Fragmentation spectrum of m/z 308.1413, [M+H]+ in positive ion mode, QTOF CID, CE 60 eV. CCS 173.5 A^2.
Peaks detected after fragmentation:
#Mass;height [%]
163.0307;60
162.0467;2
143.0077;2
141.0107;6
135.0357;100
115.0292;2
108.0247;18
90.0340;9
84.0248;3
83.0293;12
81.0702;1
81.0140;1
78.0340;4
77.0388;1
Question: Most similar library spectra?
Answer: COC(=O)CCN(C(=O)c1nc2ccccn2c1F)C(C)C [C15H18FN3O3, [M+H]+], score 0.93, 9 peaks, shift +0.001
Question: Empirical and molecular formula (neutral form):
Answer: C15H18FN3O3
Question: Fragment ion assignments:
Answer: 163.0307 C8H4FN2O+; 135.0357 C7H4FN2+
Question: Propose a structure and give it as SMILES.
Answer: COC(=O)C(NC(=O)c1nc2ccccn2c1F)C(C)(C)C
